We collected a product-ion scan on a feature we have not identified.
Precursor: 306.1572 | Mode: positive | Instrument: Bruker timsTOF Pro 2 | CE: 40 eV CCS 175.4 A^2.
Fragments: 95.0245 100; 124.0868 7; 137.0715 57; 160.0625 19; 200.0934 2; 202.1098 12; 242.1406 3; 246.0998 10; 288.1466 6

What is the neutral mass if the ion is [M+H]+? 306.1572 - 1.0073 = 305.1499 Da.
formula_candidates=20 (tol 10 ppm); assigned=C14H19N5O3; error=+3.7 ppm; rdbe=8
Consistent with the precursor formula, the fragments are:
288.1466 C14H18N5O2+, loss of water (H2O)
246.0998 C11H12N5O2+, loss of C3H8O
202.1098 C10H12N5+, loss of C4H8O3
160.0625 C7H6N5+, loss of C7H14O3
137.0715 C7H9N2O+, loss of C7H11N3O2
124.0868 C6H10N3+, loss of C8H10N2O3
95.0245 C4H3N2O+, loss of C10H17N3O2
The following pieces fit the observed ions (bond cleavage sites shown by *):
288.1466 *C(=O)C(C)(C)n1ccc(NC(=O)c2ccn(C(C)C)n2)n1
246.0998 *C(=O)C(C)(C)n1ccc(NC(=O)c2ccn(*)n2)n1
137.0715 *C(=O)c1ccn(C(C)C)n1
124.0868 *Nc1ccn(C(*)(C)C)n1
In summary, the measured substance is CC(C)n1ccc(C(=O)Nc2ccn(C(C)(C)C(=O)O)n2)n1, of composition C14H19N5O3.
